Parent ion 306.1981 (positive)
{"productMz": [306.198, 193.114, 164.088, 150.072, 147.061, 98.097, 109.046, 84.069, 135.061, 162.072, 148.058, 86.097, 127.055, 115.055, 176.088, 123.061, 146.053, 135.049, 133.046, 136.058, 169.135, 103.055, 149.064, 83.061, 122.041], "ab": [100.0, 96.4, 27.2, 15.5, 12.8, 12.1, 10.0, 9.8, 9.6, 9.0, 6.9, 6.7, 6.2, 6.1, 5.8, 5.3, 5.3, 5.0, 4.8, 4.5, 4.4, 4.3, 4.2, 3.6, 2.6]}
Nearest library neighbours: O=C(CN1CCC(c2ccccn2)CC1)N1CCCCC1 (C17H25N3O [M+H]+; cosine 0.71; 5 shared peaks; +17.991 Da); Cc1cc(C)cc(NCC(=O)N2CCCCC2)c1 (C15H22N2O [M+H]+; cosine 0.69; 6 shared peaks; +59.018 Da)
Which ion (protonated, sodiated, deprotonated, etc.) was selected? [M+H]+
Predicted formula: C17H24FN3O
Assign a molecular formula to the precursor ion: C17H25FN3O+
Peak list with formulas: 193.114 C11H14FN2+; 164.088 C10H11FN+; 150.072 C9H9FN+; 147.061 C10H8F+; 98.097 C6H12N+
Characteristic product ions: 109.046 = fluorobenzyl
Which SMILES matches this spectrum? C1CCCN(C(=O)CN2CCNCC2c2cccc(F)c2)C1
Instrument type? Bruker timsTOF Pro 2
CE: stepped 20/40/60 eV
Collision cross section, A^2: 169.7
